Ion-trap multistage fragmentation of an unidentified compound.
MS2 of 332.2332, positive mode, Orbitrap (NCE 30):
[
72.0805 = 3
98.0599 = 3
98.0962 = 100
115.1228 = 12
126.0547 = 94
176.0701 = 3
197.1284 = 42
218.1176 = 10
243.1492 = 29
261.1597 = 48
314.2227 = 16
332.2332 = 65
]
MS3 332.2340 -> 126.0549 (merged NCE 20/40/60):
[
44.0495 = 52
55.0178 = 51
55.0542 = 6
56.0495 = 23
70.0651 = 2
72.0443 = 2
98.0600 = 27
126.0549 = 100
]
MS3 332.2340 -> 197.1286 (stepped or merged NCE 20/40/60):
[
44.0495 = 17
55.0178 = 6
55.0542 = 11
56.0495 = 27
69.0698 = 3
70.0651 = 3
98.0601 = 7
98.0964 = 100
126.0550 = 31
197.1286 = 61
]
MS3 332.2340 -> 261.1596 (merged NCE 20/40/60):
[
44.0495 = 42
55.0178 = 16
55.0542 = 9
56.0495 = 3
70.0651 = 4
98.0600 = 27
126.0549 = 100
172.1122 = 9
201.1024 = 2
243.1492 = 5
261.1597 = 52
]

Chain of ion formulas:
C19H30N3O2+ -(C13H22N2)-> C6H8NO2+
C19H30N3O2+ -(C9H13N)-> C10H17N2O2+
C19H30N3O2+ -(C4H9N)-> C15H21N2O2+
Which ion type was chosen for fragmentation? [M+H]+. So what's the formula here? C19H29N3O2. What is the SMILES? CC(C)c1ccc(NC(=O)CCC(=O)NCCN2CCCC2)cc1.
